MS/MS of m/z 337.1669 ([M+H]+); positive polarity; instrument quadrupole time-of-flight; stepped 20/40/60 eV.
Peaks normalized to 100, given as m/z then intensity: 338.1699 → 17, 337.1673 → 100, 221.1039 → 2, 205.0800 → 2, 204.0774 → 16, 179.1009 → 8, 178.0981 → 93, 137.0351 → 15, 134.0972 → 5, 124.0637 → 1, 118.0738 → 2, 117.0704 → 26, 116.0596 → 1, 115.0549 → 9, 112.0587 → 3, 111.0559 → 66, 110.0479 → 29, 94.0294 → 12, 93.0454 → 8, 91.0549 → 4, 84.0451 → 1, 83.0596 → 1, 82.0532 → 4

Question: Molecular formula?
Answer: C19H20N4O2
Question: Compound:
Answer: 1-[3-(3-cyanopropoxy)pyridin-2-yl]-3-(2,3-dihydro-1H-inden-2-yl)urea
Question: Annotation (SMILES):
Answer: N#CCCCOc1cccnc1NC(=O)NC1Cc2ccccc2C1
